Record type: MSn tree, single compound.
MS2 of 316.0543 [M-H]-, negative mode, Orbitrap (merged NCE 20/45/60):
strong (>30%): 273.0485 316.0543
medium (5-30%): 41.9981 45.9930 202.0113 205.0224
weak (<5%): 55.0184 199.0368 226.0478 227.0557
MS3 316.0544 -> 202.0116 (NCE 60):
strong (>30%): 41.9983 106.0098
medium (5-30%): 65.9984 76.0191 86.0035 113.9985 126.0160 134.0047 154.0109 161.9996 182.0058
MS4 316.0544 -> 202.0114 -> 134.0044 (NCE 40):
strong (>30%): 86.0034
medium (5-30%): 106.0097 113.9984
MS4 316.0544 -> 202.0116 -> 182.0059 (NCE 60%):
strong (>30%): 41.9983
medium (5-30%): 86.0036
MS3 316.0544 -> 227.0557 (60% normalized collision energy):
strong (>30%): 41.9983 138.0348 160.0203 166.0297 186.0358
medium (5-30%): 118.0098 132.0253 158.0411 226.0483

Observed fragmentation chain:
C12H9F3N3O4- -(CHN2O3)-> C11H8F3NO-
- Which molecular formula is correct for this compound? C12H10F3N3O4
- Compound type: Organoheterocyclic compounds > Azolidines > Imidazolidines
- What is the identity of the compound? nilutamide
- Which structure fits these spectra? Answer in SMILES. CC1(C)NC(=O)N(c2ccc([N+](=O)[O-])c(C(F)(F)F)c2)C1=O
